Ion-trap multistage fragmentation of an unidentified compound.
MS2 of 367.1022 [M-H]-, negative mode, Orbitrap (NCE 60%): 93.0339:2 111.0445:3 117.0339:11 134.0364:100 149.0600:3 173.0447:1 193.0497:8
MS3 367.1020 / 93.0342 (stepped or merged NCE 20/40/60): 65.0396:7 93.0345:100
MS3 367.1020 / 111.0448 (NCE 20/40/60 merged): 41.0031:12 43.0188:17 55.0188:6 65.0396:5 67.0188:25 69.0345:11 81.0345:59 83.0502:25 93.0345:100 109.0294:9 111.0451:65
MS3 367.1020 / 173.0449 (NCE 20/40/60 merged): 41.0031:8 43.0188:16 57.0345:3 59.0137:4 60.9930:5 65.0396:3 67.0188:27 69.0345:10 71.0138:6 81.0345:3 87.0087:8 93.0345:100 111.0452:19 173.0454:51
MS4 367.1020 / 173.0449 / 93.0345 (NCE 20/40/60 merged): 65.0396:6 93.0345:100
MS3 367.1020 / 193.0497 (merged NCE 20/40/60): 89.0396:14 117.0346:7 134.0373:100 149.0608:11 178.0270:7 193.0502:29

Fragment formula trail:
C17H19O9-, minus C11H14O8 gives C6H5O-
C17H19O9-, minus C11H12O7 gives C6H7O2-
C17H19O9-, minus C10H10O4 gives C7H9O5-, minus CH4O4 gives C6H5O-
C17H19O9-, minus C7H10O5 gives C10H9O4-
1. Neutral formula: C17H20O9
2. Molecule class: Alcohols and polyols
3. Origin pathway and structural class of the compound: Shikimates and Phenylpropanoids; Phenylpropanoids (C6-C3)
4. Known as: 3-Feruloylquinic acid
5. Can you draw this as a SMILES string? OC1(C(=O)O)CC(O)C(O)C(OC(=O)C=Cc2ccc(O)c(OC)c2)C1
6. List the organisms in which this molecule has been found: Coffea canephora, Artemisia annua, Prunus cerasus, among others
